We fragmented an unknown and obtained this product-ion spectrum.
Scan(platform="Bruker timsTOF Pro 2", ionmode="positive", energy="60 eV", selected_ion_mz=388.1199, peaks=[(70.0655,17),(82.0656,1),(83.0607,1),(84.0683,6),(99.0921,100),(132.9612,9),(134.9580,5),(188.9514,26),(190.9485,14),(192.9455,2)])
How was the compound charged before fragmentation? [M+H]+
Uncharged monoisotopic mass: 387.1116
Top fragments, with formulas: 188.9514 C7H3Cl2O2+; 132.9612 C5H3Cl2+; 99.0921 C5H11N2+; 84.0683 C4H8N2+; 70.0655 C4H8N+
What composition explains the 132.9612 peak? C5H3Cl2+
Which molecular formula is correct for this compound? C17H23Cl2N3O3
Which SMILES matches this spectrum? CCC(C)NC(=O)CN1CCN(C(=O)c2c(O)cc(Cl)cc2Cl)CC1
